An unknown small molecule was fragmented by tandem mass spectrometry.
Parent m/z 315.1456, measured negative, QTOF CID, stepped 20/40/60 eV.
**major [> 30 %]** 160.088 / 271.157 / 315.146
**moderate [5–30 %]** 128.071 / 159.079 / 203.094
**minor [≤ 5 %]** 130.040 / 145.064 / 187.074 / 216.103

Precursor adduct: [M-H]-. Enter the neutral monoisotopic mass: 316.1535. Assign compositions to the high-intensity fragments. 271.157 C15H19N4O-; 203.094 C10H11N4O-; 160.088 C9H10N3-; 128.071 C6H10NO2-. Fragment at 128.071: C6H10NO2-. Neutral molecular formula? C16H20N4O3. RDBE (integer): 9. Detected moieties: carboxylic acid, amide, pyrrolidine, pyrazole, pyrimidine. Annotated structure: Cc1cc(C)n2nc(C)c(C(=O)N3CCC(C)(C(=O)O)C3)c2n1. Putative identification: 3-methyl-1-{2,5,7-trimethylpyrazolo[1,5-a]pyrimidine-3-carbonyl}pyrrolidine-3-carboxylic acid.
